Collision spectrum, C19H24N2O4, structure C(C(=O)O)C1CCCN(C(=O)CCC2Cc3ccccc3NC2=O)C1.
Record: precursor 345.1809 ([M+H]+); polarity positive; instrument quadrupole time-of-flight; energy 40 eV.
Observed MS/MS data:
126.092 : 0.08 <C7H12NO+>
132.045 : 0.15 <C8H6NO+>
144.102 : 0.07 <C7H14NO2+>
146.060 : 0.10 <C9H8NO+>
146.098 : 0.04 <C10H12N+>
158.061 : 0.11 <C10H8NO+>
174.092 : 1.00 <C11H12NO+>
202.087 : 0.21 <C12H12NO2+>
Collision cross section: 183.4
